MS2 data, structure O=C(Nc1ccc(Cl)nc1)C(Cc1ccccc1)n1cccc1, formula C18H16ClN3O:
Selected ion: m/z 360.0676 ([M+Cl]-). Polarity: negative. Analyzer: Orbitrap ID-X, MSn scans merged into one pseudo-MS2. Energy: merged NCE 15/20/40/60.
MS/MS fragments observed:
+++ (>30%): 66.035; 127.007; 257.049; 324.091
++ (5-30%): 117.009; 152.986
+ (<5%): 41.003; 41.998; 65.998; 151.007; 179.002
